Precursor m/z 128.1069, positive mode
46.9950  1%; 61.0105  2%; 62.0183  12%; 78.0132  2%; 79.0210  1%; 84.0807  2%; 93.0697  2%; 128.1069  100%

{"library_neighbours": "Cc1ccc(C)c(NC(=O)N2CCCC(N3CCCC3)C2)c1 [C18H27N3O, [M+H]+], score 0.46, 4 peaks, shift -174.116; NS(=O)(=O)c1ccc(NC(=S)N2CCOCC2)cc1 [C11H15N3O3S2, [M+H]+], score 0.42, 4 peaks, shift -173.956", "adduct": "[M+H]+", "neutral_mass": "127.0997", "candidate_formulas": "C7H13NO (-0.7 ppm)", "formula": "C7H13NO", "class": "Alkaloids and derivatives / Tropane alkaloids", "smiles": "OC1CC2CCC(C1)N2", "name": "Nortropine", "reported_from": "Morus alba, Forsythia koreana", "instrument": "Orbitrap ID-X", "collision_energy": "20% (normalized)"}
